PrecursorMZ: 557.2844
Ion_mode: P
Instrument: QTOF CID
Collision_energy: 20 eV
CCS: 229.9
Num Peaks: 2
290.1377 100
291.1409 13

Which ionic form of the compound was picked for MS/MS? [2M+Na]+. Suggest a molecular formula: C14H21NO4.
